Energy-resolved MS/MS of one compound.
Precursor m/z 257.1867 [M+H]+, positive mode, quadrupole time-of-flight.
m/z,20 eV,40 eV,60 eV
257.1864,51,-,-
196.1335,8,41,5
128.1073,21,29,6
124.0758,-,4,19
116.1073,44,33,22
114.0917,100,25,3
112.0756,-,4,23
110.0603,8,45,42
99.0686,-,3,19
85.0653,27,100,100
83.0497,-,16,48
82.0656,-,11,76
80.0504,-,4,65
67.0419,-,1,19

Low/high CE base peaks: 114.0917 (C6H12NO+) / 85.0653 (C5H9O+).
Predicted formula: C13H24N2O3
Predicted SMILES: CCC1CN(C(=O)C2(OC)CCNCC2)CCO1
